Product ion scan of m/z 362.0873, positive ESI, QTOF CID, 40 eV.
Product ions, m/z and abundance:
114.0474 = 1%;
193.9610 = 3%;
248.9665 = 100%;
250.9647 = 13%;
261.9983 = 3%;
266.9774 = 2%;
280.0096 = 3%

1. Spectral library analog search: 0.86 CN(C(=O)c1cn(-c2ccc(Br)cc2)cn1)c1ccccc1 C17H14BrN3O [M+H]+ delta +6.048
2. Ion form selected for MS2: [M+H]+
3. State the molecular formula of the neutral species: C17H20BrN3O
4. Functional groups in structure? amide, benzene ring, pyrazole, aryl bromide
5. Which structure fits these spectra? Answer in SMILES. c1(C(=O)N(C)C2CCCCC2)cc(-c2ccc(Br)cc2)[nH]n1
6. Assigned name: 5-(4-bromophenyl)-N-cyclohexyl-N-methyl-1H-pyrazole-3-carboxamide
